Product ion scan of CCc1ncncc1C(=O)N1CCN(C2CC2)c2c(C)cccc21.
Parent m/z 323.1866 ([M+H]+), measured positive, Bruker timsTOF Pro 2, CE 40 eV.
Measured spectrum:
strong (>30%): 135.056 173.108 223.095 236.094 249.102 251.114 266.130 279.132 280.142 296.176
medium (5-30%): 254.130 281.152
